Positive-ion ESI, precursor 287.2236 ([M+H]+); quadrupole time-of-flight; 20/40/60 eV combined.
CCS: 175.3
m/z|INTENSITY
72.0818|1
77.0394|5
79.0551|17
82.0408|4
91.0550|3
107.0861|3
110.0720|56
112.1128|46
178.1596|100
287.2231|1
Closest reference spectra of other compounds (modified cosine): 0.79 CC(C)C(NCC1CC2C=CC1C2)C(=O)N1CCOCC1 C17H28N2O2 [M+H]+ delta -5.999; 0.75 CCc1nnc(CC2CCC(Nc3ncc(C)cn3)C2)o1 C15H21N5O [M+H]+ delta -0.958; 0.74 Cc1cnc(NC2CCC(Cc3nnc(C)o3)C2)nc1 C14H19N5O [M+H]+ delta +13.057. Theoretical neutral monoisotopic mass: 286.2157. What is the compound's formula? C17H26N4. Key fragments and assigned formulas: 178.1596 C12H20N+; 112.1128 C7H14N+; 110.0720 C5H8N3+. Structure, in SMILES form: C(NCC1CC2C=CC1C2)(c1nnc2n1CCC2)C(C)C. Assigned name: ({bicyclo[2.2.1]hept-5-en-2-yl}methyl)(2-methyl-1-{5H,6H,7H-pyrrolo[2,1-c][1,2,4]triazol-3-yl}propyl)amine.
